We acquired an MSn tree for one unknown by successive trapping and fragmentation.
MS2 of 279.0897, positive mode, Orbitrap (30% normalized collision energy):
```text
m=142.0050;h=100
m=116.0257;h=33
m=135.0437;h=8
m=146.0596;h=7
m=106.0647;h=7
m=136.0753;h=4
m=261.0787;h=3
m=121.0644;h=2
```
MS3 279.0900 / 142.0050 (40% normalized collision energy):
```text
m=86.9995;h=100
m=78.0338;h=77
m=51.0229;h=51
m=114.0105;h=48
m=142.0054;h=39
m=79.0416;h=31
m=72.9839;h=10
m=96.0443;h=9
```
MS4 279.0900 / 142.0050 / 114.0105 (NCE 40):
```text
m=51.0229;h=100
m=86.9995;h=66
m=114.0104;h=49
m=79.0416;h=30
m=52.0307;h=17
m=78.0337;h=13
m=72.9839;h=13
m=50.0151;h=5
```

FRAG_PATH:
C14H16ClN2O2+, minus C8H11NO gives C6H5ClNO+, minus CO gives C5H5ClN+
Question: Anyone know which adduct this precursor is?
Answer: [M+H]+
Question: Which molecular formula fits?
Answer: C14H15ClN2O2
Question: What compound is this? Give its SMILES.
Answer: Cn1cc(Cl)cc1C(=O)Nc1ccc(CCO)cc1
Question: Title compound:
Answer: 4-chloro-N-[4-(2-hydroxyethyl)phenyl]-1-methyl-1H-pyrrole-2-carboxamide
